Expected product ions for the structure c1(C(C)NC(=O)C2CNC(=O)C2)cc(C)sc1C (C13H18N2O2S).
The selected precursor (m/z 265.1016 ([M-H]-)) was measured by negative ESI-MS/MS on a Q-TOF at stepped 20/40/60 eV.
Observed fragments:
127.0513:999 98.0254:442 265.1009:146 98.0282:56
